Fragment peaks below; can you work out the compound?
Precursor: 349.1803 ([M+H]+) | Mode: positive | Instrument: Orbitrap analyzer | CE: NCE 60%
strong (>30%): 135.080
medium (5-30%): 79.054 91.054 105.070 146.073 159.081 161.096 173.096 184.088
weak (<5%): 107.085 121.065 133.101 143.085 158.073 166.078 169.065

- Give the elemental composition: C23H24O3
- Functional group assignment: ketone; phenol; benzene ring
- Structure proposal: Cc1cc(C=C2CCC(=Cc3cc(C)c(O)c(C)c3)C2=O)cc(C)c1O
- Compound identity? Pentagamavunon-1
